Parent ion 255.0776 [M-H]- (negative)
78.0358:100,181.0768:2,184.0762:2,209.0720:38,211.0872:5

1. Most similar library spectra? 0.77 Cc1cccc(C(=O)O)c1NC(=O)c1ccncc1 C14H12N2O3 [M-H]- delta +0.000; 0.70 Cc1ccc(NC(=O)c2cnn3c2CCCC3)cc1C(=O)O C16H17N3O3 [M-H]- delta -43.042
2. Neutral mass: 256.0848
3. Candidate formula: C14H12N2O3
4. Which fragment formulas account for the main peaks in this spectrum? 211.0872 C13H11N2O-, 209.0720 C13H9N2O-, 78.0358 C5H4N-
5. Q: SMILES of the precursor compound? N(C(=O)c1cccnc1)c1ccc(C)cc1C(=O)O
6. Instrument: Bruker timsTOF Pro 2
7. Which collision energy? 40 eV
8. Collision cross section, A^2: 157.7
